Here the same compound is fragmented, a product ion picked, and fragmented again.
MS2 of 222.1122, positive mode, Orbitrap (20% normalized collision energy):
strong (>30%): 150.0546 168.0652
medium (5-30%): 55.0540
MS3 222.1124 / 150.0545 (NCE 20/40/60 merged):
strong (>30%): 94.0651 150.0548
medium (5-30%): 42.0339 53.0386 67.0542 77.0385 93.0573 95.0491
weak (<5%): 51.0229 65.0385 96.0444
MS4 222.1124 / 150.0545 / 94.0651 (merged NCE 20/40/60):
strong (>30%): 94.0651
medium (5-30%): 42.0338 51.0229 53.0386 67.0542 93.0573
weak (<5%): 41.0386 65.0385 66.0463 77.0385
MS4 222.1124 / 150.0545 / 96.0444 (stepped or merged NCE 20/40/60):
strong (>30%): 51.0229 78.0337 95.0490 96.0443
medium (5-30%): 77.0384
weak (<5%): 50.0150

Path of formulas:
C12H16NO3+, minus C4H8O gives C8H8NO2+, minus C2O2 gives C6H8N+
C12H16NO3+, minus C4H8O gives C8H8NO2+, minus C3H2O gives C5H6NO+
1. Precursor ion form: [M+H]+
2. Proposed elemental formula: C12H15NO3
3. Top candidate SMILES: Cc1cc(C)c(C(=O)O)c(OC2CCC2)n1
